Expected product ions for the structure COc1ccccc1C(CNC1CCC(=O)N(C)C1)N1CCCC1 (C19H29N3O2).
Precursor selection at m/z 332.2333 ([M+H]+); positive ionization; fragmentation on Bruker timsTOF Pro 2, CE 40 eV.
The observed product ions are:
LARGE (30-100%): m/z 112.0760 [C6H10NO+]	135.0810 [C9H11O+]	164.1074 [C10H14NO+]
MEDIUM (5-30%): m/z 72.0808 [C4H10N+]	84.0809 [C5H10N+]	105.0699 [C8H9+]	121.0641 [C8H9O+]	150.0924 [C9H12NO+]	189.1163 [C12H15NO+]	202.1233 [C13H16NO+]	204.1385 [C13H18NO+]	261.1602 [C15H21N2O2+]
SMALL (0-5%): m/z 70.0645 [C4H8N+]	98.0601 [C5H8NO+]	172.1126 [C12H14N+]
